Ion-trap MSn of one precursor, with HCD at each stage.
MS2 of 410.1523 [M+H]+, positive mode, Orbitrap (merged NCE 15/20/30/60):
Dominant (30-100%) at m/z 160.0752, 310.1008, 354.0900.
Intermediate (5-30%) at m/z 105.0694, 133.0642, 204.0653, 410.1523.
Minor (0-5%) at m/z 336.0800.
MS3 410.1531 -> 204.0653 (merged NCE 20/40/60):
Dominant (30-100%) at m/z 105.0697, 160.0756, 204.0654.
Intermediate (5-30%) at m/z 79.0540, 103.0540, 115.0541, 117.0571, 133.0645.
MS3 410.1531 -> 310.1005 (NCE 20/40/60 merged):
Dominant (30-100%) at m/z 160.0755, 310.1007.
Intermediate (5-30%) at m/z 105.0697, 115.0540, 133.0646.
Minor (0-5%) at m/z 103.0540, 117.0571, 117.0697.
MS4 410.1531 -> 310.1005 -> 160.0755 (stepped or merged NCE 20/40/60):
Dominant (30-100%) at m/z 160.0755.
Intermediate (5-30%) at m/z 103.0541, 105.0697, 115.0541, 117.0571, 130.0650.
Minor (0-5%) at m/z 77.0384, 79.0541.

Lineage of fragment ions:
C22H24N3O3S+ -(C11H14N2S)-> C11H10NO3+
C22H24N3O3S+ -(C5H8O2)-> C17H16N3OS+ -(C7H6N2S)-> C10H10NO+
{"formula": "C22H23N3O3S", "smiles": "CC(C)(C)OC(=O)N1CCc2cccc(C(=O)Nc3nc4ccccc4s3)c2C1"}
